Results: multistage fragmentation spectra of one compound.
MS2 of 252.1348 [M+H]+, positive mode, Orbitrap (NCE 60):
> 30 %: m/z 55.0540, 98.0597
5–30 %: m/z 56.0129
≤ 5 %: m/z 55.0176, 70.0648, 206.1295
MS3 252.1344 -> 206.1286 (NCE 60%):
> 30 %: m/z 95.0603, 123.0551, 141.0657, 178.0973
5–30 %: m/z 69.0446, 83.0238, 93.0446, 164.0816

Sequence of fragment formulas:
C12H18N3O3+ -(CH2O2)-> C11H16N3O+
Question: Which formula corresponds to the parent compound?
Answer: C12H17N3O3
Question: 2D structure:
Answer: O=C(c1nnc(C2CCOCC2)o1)N1CCCC1
